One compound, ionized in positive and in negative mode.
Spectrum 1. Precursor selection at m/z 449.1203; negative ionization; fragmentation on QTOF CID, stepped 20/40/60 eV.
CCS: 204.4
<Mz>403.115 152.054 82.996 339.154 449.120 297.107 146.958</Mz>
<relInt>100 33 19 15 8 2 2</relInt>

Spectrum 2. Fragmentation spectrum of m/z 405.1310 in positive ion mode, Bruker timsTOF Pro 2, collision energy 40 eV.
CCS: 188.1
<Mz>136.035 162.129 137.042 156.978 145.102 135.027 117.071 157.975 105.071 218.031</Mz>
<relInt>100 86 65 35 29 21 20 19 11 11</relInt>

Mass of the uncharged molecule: 404.1221 from 449.1203 as [M+HCOO]-, 404.1237 from 405.1310 as [M+H]+.
Which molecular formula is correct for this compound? C20H24N2O3S2
Which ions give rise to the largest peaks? from the [M+H]+ precursor, 162.129 C11H16N+, 156.978 C6H5OS2+, 145.102 C11H13+, 137.042 C8H9S+, 136.035 C8H8S+
Identify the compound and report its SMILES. Cc1ccccc1C1(CNC(=O)NC2CC(C)S(=O)(=O)c3sccc32)CC1
